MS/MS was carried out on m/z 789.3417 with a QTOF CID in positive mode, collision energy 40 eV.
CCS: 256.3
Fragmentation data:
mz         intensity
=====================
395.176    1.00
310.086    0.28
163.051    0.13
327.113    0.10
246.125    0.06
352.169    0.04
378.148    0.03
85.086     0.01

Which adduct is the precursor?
[2M+H]+
Determine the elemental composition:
C18H26N4O4S
Which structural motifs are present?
amide; sulfonamide; urea; benzene ring; piperidine
Annotation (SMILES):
NC(=O)Nc1cccc(C(=O)N2CCCC(S(=O)(=O)NC3CCCC3)C2)c1
